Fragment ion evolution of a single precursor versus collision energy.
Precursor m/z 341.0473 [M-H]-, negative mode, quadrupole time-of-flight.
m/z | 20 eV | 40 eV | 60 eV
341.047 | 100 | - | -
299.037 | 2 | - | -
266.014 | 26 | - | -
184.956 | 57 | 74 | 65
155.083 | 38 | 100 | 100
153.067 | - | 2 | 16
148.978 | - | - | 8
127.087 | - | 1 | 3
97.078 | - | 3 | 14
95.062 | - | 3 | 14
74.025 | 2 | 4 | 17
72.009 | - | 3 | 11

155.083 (C7H11N2O2-) becomes the base peak at high energy, while 341.047 (C15H15Cl2N2O3-) holds that role at low energy.
- Write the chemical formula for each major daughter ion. 266.014 C13H10Cl2NO-; 184.956 C8H3Cl2O-; 155.083 C7H11N2O2-; 153.067 C7H9N2O2-; 97.078 C5H9N2-; 95.062 C5H7N2-; 74.025 C2H4NO2-; 72.009 C2H2NO2-
- Identify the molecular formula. C15H16Cl2N2O3
- What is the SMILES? O=C1COC2CCN(C(=O)Cc3ccc(Cl)c(Cl)c3)CC2N1
- Name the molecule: 6-[2-(3,4-dichlorophenyl)acetyl]-octahydro-2H-pyrido[4,3-b][1,4]oxazin-3-one
